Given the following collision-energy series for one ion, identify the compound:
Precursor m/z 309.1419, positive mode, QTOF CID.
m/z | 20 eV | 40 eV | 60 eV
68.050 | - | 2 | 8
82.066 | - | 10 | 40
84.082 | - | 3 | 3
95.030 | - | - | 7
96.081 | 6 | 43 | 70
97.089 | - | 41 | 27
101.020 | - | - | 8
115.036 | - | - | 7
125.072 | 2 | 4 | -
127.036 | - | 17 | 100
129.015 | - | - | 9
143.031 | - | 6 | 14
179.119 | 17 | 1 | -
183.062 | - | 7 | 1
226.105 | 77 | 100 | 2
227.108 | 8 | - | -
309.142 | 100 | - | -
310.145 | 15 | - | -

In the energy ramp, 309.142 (C16H19F2N2O2+) starts as the base peak and 127.036 (C7H5F2+) ends as it.
1. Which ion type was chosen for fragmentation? [M+H]+
2. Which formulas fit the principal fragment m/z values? 226.105 C12H14F2NO+, 143.031 C7H5F2O+, 127.036 C7H5F2+, 97.089 C6H11N+, 96.081 C6H10N+, 82.066 C5H8N+
3. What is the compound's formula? C16H18F2N2O2
4. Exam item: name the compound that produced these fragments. 4-(2,4-difluorophenoxy)-1-[(5-methyl-1,2-oxazol-3-yl)methyl]piperidine
5. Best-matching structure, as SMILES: Cc1cc(CN2CCC(Oc3ccc(F)cc3F)CC2)no1
